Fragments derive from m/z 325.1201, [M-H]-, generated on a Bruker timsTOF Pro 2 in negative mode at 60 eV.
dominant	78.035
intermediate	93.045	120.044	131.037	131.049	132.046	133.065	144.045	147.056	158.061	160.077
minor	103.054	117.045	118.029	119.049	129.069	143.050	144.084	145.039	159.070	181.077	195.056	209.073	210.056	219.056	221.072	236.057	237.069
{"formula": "C18H18N2O4", "smiles": "COc1ccc2c(c1)N(C(=O)c1ccnc(C(=O)O)c1)CCCC2"}
